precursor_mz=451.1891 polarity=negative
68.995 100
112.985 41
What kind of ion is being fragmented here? [M+Cl]-. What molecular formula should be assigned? C24H32O6. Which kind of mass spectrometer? Orbitrap ID-X. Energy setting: NCE 60.
